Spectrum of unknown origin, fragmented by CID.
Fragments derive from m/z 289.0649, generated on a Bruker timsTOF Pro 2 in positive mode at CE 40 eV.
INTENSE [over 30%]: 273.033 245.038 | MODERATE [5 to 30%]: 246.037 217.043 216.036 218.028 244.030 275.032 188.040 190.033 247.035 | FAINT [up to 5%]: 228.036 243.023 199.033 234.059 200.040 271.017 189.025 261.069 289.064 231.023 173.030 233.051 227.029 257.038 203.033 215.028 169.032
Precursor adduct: [M+H]+
Write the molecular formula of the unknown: C14H12N2O3S
Best-matching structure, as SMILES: COc1cc2nc(C=Cc3cocn3)sc2cc1OC
